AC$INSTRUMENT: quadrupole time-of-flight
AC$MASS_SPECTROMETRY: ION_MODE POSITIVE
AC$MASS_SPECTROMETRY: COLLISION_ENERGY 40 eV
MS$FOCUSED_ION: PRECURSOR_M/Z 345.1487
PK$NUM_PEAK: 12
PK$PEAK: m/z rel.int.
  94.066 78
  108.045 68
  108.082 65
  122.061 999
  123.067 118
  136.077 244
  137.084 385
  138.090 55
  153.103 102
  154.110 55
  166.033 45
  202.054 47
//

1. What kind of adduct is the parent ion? [M+H]+
2. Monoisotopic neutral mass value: 344.1406
3. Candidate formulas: C12H25FN2O6S (-0.9 ppm), C15H24N2O5S (+2.4 ppm), C11H18ClFN10 (+7.5 ppm); 70 CHNOPSFCl formulas within 10 ppm
4. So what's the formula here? C15H24N2O5S
5. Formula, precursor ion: C15H25N2O5S+
6. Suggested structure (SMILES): CNC(=O)C1CCS(=O)(=O)C12CN(C(=O)C1(O)CC(C)(C)C1)C2
